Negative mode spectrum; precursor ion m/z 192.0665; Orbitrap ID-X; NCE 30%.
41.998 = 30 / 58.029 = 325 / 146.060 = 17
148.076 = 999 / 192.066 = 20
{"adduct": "[M-H]-", "candidate_formulas": "C8H13F2NS (+0.5 ppm), C10H11NO3 (-0.6 ppm), C5H12ClN5O (+3.8 ppm)", "formula": "C10H11NO3", "smiles": "CC(=O)NCc1ccc(C(=O)O)cc1", "name": "4-(acetamidomethyl)benzoic acid"}
